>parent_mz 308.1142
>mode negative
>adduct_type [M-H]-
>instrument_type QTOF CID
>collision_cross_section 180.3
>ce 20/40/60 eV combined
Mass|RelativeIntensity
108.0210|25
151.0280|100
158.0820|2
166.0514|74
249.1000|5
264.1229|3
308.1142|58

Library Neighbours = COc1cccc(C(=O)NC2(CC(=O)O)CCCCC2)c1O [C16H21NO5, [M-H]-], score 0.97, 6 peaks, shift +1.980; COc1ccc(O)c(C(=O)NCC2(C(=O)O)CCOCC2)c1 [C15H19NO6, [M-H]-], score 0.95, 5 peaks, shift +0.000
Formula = C15H19NO6
Fragments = 249.1000 C13H15NO4-; 166.0514 C8H8NO3-; 151.0280 C7H5NO3-; 108.0210 C6H4O2-
Smiles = COc1cccc(C(=O)NC2(CC(=O)O)CCOCC2)c1O
